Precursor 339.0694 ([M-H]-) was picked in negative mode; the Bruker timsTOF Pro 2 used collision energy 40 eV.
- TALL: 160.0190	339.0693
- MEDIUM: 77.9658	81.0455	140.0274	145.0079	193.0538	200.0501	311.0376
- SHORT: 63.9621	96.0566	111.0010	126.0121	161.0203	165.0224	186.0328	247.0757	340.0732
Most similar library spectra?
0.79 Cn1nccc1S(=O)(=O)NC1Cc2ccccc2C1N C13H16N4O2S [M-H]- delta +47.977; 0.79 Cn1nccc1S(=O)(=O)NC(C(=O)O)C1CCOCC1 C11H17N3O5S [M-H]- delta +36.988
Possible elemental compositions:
C14H17ClN4O2S (+1.8 ppm), C13H19Cl2FN2O3 (+2.9 ppm), C18H14FN2O2P (-3.0 ppm); 108 CHNOPSFCl formulas within 10 ppm
Formula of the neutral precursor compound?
C14H17ClN4O2S
Which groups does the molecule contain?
aniline nitrogen, sulfonamide, benzene ring, pyrrolidine, pyrazole, aryl chloride
Elucidated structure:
Cn1nccc1S(=O)(=O)NC1CCN(c2ccc(Cl)cc2)C1
